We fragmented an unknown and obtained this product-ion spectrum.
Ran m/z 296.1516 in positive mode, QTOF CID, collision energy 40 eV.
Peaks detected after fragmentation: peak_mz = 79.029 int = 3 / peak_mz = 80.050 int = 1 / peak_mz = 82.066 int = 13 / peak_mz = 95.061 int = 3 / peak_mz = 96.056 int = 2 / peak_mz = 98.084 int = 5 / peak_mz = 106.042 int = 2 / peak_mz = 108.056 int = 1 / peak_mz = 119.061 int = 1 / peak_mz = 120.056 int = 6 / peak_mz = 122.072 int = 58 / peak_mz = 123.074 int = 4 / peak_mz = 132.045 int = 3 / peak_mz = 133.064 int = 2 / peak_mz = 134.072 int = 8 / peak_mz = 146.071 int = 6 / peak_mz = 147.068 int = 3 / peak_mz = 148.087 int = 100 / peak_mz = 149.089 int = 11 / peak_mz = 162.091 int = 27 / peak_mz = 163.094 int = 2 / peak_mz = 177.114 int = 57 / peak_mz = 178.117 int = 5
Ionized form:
[M+H]+
What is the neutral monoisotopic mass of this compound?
295.1433
What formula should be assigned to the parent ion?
C16H18N5O+
Fragment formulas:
177.114 C9H13N4+, 148.087 C8H10N3+, 146.071 C8H8N3+, 134.072 C7H8N3+, 122.072 C6H8N3+, 120.056 C6H6N3+, 98.084 C5H10N2+, 82.066 C5H8N+
State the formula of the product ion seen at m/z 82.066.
C5H8N+
For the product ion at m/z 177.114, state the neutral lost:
C7H5NO
Give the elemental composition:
C16H17N5O
Canonical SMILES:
c1ccc2oc(CN3CCN(c4cnccn4)CC3)nc2c1
